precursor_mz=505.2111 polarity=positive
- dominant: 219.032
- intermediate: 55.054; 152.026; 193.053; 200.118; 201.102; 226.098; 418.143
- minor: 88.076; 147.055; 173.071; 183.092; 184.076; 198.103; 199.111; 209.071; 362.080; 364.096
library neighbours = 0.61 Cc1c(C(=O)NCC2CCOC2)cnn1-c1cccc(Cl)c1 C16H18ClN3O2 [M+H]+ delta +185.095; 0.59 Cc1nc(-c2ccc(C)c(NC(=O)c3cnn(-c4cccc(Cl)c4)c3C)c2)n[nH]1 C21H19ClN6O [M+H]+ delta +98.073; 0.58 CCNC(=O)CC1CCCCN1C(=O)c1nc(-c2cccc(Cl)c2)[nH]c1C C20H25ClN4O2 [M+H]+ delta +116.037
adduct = [M+H]+
neutral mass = 504.2041
formula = C27H29ClN6O2
precursor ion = C27H30ClN6O2+
rdbe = 16
smiles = Cc1c(C(=O)Nc2ccc(N3CCC(N4CCOCC4)CC3)c(C#N)c2)cnn1-c1ccc(Cl)cc1
instrument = Orbitrap ID-X
collision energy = NCE 60%
